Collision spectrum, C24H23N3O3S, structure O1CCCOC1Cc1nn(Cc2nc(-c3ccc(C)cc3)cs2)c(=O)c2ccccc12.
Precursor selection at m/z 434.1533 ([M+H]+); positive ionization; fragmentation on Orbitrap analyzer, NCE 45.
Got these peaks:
59.0491 5 C3H7O+
87.0439 48 C4H7O2+
146.0602 4
148.0341 27
188.0529 100 C11H10NS+
201.0658 2 C11H9N2O2+
376.1120 4 C21H18N3O2S+
